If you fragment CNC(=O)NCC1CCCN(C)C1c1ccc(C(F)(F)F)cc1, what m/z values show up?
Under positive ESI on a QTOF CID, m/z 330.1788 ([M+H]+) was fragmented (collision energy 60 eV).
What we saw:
82.0661 6 C5H8N+
96.0816 7 C6H10N+
109.0459 17
115.0550 10
116.0628 14
127.0367 7
128.0628 8
129.0707 12
130.0779 7
133.0456 7
145.0459 12
159.0423 100 C8H6F3+
164.0441 18
165.0522 65
173.0580 6 C9H8F3+
177.0521 19
179.0673 12
183.0426 6 C10H6F3+
185.0583 28 C10H8F3+
199.0737 6 C11H10F3+
CCS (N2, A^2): 176.9
